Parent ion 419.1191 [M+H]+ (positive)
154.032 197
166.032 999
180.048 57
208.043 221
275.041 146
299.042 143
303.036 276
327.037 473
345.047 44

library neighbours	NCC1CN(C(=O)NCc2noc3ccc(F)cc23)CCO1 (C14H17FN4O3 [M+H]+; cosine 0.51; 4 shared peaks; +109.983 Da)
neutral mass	418.1118
formula	C21H23ClN2O3S
smiles	Cc1sc2c(c1C)C(c1ccc(Cl)cc1)=NC(CC(=O)OC(C)(C)C)C(=O)N2
instrument	Orbitrap ID-X
collision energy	60% (normalized)
